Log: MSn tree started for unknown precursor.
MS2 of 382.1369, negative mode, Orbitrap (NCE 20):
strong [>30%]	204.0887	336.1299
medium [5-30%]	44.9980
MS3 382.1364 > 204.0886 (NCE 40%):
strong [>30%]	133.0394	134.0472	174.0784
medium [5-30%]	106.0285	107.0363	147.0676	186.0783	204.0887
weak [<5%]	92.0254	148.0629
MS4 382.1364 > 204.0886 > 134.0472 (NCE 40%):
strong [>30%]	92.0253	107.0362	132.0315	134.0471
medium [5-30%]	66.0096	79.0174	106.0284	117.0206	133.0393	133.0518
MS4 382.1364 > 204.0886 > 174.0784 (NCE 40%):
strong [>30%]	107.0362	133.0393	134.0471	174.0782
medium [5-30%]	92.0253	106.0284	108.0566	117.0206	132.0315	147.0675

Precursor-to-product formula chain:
C15H20N5O7- -(C6H10O6)-> C9H10N5O- -(C4H6O)-> C5H4N5-
C15H20N5O7- -(C6H10O6)-> C9H10N5O- -(CH2O)-> C8H8N5-
ADDUCT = [M+HCOO]-
FORMULA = C14H19N5O5
CLASS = Nucleosides, nucleotides, and analogues / Purine nucleosides
SMILES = O1C(CO)C(O)C(O)C1n1cnc2c(NC3CCOC3)ncnc21
NAME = Tecadenoson
